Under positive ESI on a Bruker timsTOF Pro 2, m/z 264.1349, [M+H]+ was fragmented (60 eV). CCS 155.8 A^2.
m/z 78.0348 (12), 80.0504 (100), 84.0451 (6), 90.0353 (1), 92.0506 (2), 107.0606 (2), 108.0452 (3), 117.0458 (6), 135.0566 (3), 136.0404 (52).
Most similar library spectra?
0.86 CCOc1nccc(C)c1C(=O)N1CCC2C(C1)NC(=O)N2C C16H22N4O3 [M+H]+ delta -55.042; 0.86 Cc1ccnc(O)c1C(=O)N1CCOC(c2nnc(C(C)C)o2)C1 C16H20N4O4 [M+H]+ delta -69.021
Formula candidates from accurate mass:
C10H18FN3O4 (-1.9 ppm), C13H17N3O3 (+2.4 ppm), C11H22NO4P (-3.9 ppm), C8H17F4N3O2 (+7.3 ppm), C13H20ClF2N (+9.1 ppm); 11 CHNOPSFCl formulas within 10 ppm
From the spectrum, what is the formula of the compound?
C13H17N3O3
Interpreted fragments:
136.0404 C7H6NO2+; 80.0504 C5H6N+; 78.0348 C5H4N+
Inferred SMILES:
Cc1ccnc(O)c1C(=O)NC1CCNC(=O)CC1
